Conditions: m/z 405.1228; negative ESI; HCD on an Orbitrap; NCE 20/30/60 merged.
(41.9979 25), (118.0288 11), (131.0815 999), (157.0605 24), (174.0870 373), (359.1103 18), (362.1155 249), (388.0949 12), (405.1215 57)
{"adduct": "[M-H]-", "formula": "C18H22N4O5S", "fragments": "362.1155 C17H20N3O4S-, 174.0870 C6H12N3O3-, 131.0815 C5H11N2O2-", "rdbe": "10", "smiles": "COc1ccccc1-c1nc(CC(=O)NC(CCCNC(N)=O)C(=O)O)cs1"}
